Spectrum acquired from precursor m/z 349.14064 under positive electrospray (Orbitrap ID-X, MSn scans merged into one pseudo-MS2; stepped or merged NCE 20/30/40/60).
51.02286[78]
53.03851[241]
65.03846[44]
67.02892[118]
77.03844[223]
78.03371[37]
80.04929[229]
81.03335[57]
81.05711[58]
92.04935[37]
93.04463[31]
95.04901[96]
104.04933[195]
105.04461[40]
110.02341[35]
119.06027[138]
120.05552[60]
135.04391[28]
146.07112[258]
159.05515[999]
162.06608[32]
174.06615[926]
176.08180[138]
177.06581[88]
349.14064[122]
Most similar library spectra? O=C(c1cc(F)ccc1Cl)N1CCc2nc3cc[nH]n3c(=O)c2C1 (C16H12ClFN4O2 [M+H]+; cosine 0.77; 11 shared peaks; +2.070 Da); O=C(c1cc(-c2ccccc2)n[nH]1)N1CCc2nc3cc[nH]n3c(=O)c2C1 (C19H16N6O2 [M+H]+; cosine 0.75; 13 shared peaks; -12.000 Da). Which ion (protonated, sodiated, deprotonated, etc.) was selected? [M+H]+. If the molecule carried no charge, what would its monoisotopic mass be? 348.1335. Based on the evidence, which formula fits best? C18H16N6O2. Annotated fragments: 174.06615 C9H8N3O+, 159.05515 C9H7N2O+, 146.07112 C8H8N3+. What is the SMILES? Cn1nc(C(=O)N2CCc3nc4cc[nH]n4c(=O)c3C2)c2ccccc21.
